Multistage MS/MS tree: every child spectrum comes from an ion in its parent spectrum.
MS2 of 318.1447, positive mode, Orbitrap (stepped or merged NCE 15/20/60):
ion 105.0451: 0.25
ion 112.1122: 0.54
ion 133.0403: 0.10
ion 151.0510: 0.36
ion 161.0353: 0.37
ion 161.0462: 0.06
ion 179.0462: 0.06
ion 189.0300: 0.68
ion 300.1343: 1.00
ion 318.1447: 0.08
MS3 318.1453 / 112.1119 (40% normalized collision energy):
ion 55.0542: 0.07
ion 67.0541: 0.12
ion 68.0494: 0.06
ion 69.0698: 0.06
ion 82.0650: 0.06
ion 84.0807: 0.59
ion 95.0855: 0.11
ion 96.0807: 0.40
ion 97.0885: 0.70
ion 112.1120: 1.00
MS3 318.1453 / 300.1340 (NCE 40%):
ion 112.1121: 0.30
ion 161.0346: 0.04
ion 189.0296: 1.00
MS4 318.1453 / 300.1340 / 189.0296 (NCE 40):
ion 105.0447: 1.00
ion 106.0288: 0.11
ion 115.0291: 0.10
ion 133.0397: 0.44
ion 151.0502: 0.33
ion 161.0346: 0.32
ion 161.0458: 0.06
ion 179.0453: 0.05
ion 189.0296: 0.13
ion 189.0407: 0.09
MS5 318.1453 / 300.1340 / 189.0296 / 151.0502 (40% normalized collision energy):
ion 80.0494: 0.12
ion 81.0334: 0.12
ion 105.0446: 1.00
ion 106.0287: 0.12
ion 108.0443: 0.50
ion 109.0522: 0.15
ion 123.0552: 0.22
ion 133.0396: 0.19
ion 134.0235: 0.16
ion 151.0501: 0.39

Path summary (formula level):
C16H20N3O4+, minus C9H6N2O4 gives C7H14N+
C16H20N3O4+, minus H2O gives C16H18N3O3+, minus C7H13N gives C9H5N2O3+
Q: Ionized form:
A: [M+H]+
Q: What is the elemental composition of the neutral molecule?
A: C16H19N3O4
Q: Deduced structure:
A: CC(C)(O)C1CCCN1C(=O)c1ccc2[nH]c(=O)c(=O)[nH]c2c1
